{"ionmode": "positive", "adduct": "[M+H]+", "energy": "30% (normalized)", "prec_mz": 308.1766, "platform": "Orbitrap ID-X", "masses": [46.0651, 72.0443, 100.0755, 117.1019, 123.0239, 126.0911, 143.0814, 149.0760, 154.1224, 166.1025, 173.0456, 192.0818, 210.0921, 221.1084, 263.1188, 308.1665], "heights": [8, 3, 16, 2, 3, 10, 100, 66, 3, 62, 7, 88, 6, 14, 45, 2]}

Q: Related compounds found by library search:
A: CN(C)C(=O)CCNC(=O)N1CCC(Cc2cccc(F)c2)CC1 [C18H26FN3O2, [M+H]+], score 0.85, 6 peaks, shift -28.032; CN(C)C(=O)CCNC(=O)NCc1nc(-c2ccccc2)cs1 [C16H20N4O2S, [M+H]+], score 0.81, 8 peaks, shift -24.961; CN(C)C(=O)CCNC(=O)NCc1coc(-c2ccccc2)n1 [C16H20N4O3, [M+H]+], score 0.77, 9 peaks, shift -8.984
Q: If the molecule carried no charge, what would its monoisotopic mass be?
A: 307.1696
Q: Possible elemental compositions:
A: C16H22FN3O2 (-0.9 ppm), C11H23ClFN7 (+1.9 ppm), C17H26NO2P (-2.6 ppm), C19H21N3O (+2.8 ppm), C13H23F2N3O3 (-4.6 ppm); 10 CHNOPSFCl formulas within 5 ppm
Q: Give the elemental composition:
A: C16H22FN3O2
Q: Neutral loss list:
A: C2H7N (dimethylamine or ethylamine) to 263.1188
Q: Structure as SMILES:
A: CN(C)C(=O)CCNC(=O)N1CCCC1c1cccc(F)c1
